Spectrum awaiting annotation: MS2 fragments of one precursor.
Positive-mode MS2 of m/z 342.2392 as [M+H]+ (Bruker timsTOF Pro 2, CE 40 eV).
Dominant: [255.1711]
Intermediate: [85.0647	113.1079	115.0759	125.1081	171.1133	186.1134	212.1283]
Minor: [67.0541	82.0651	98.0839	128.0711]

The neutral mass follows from [M+H]+ as 342.2392 - 1.0073 = 341.2319 Da.
The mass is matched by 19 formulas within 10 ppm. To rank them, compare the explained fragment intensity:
C17H31N3O4 +1.4 ppm, 100%
C13H27N9O2 +9.2 ppm, 100%
C15H33F2N3OS +2.0 ppm, 73%
C11H32N7O3P +4.4 ppm, 72%
C10H28FN9O3 +5.9 ppm, 72%
C17H31N3O4 or C13H27N9O2? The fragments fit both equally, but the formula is C17H31N3O4 (+1.4 ppm, RDBE 4).
Fragment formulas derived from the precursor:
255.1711 C13H23N2O3+, loss of C4H9NO
212.1283 C11H18NO3+, loss of C6H14N2O
186.1134 C9H16NO3+, loss of C8H16N2O
171.1133 C8H15N2O2+, loss of C9H17NO2
125.1081 C7H13N2+, loss of C10H19NO4
113.1079 C6H13N2+, loss of C11H19NO4
85.0647 C5H9O+, loss of C12H23N3O3
Fragment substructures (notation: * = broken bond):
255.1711 *C(C)N1CCN(C(=O)COCC2CCCO2)CC1
212.1283 *CCN(CC*)C(=O)COCC1CCCO1
171.1133 *OCC(=O)N1CCN(C(*)C)CC1
113.1079 *C(C)N1CCN(*)CC1
Best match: CC(C)NC(=O)C(C)N1CCN(C(=O)COCC2CCCO2)CC1 [C17H31N3O4]
